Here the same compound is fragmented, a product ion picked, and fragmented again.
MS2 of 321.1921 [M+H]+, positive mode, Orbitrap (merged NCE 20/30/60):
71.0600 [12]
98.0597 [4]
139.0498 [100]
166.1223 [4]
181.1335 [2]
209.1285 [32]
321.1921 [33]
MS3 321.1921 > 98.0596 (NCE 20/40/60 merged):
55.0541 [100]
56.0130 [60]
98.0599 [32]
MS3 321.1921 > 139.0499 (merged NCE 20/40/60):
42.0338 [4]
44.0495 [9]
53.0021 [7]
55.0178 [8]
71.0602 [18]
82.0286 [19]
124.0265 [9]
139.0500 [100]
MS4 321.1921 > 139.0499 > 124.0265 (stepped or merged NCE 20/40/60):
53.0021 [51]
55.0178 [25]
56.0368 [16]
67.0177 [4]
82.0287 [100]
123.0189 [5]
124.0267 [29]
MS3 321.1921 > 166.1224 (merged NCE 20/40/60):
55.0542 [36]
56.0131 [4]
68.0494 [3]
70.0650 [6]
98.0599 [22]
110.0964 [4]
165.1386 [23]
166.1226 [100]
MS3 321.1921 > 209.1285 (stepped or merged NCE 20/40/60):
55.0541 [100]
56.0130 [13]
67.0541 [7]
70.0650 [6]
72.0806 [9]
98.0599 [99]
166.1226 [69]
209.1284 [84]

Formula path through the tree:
C16H25N4O3+ -(C11H17N3O2)-> C5H8NO+
C16H25N4O3+ -(C10H18N2O)-> C6H7N2O2+ -(CH3)-> C5H4N2O2+
C16H25N4O3+ -(C6H9N3O2)-> C10H16NO+
C16H25N4O3+ -(C5H8N2O)-> C11H17N2O2+
Formula: C16H24N4O3
Smiles: n1c(OC)c(C(=O)N2CCC(C(=O)N3CCCC3)CC2)cn1C
